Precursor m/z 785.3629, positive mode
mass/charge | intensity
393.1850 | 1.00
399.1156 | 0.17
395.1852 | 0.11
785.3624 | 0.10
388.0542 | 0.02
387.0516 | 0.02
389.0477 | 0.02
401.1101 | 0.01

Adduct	[2M+H]+
Formula	C20H28N2O4S
Instrument	Bruker timsTOF Pro 2
Collision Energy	20 eV
Ccs	277.4
